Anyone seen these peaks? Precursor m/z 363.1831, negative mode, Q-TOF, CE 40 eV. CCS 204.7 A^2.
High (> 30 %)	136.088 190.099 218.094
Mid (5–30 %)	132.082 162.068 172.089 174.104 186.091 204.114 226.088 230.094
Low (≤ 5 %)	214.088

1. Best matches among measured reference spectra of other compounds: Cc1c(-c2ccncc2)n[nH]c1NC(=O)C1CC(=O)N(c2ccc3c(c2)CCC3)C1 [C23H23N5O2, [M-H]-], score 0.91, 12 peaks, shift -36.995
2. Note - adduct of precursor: [M-H]-
3. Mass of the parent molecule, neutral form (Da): 364.1899
4. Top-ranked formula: C21H24N4O2
5. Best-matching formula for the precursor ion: C21H23N4O2-
6. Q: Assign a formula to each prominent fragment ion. 218.094 C11H12N3O2-, 190.099 C10H12N3O-, 136.088 C7H10N3-
7. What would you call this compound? N-(3-cyclopropyl-4-methyl-1H-pyrazol-5-yl)-1-(2,3-dihydro-1H-inden-5-yl)-5-oxopyrrolidine-3-carboxamide
8. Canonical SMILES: C1CC1c1n[nH]c(NC(=O)C2CC(=O)N(c3ccc4c(c3)CCC4)C2)c1C
